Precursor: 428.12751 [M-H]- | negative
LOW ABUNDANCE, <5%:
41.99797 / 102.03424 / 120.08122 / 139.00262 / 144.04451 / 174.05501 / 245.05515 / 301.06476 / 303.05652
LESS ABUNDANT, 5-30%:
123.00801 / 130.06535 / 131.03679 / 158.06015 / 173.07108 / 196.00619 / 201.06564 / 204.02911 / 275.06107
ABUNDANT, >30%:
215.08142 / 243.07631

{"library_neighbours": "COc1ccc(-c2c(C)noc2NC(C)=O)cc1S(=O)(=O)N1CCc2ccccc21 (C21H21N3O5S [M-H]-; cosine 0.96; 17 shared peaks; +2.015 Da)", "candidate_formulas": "C23H20N5O2P (-1.6 ppm), C21H23N3O5S (-2.5 ppm), C16H26F2NO8P (-3.8 ppm), C24H25ClFNOS (+4.3 ppm), C14H29ClN5O4PS (-4.3 ppm); 102 CHNOPSFCl formulas within 5 ppm", "formula": "C21H23N3O5S", "precursor_ion": "C21H22N3O5S-", "fragments": "243.07631 C13H11N2O3-, 215.08142 C12H11N2O2-, 173.07108 C10H9N2O-", "smiles": "COc1ccc(-c2c(C)noc2NC(C)=O)cc1S(=O)(=O)N(C)c1ccc(C)cc1", "name": "N-(4-{4-METHOXY-3-[METHYL(4-METHYLPHENYL)SULFAMOYL]PHENYL}-3-METHYL-1,2-OXAZOL-5-YL)ACETAMIDE", "instrument": "Orbitrap ID-X", "collision_energy": "45% (normalized)"}
